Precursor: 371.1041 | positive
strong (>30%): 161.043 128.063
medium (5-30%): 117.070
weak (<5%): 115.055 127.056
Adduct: [M+H]+
Candidate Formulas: C17H17F3N2O2S (+1.5 ppm), C22H20ClFS (+2.7 ppm), C11H16F2N4O8 (+8.7 ppm), C16H19ClN2O6 (+9.9 ppm); 147 CHNOPSFCl formulas within 10 ppm
Formula: C17H17F3N2O2S
Fragments: 161.043 C10H9S+
Smiles: CC(NC(=O)C1CCC(C(F)(F)F)NC1=O)c1cc2ccccc2s1
Instrument: Bruker timsTOF Pro 2
Collision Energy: 20/40/60 eV combined
Ccs: 250.7
